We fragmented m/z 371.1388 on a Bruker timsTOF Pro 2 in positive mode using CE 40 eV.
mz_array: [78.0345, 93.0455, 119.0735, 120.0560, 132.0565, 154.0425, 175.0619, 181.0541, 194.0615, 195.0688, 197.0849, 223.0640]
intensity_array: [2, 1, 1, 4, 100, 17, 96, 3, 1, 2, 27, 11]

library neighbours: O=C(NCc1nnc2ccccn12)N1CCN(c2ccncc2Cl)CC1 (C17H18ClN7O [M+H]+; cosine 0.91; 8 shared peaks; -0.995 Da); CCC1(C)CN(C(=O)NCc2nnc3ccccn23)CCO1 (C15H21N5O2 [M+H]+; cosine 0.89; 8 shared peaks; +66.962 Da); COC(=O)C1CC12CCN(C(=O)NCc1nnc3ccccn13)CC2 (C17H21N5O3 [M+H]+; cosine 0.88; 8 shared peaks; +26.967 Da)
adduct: [M+H]+
neutral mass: 370.1309
candidate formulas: C18H19ClN6O (+1.7 ppm), C15H23ClN6OS (-7.4 ppm), C19H22N4S2 (+7.9 ppm), C12H18N8O6 (-9.2 ppm); 107 CHNOPSFCl formulas within 10 ppm
formula: C18H19ClN6O
precursor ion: C18H20ClN6O+
fragments: 197.0849 C10H14ClN2+, 175.0619 C8H7N4O+, 132.0565 C7H6N3+
smiles: O=C(NCc1nnc2ccccn12)N1CCN(c2ccccc2Cl)CC1
